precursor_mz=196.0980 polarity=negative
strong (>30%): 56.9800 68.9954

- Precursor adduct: [M-H]-
- If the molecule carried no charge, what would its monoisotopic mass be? 197.1052
- Molecular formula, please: C10H15NO3
- MS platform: Orbitrap ID-X
- CE: NCE 45%
